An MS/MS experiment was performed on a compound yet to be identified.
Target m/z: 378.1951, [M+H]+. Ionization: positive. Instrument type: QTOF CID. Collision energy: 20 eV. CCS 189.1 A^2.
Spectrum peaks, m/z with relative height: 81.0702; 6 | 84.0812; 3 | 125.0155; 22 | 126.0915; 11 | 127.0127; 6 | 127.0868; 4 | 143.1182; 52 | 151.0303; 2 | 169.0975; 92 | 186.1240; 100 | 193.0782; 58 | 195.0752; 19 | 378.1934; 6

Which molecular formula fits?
C20H28ClN3O2
Predicted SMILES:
C1CCCC1C(NC(=O)NC1CCN(C(C)=O)CC1)c1cccc(Cl)c1
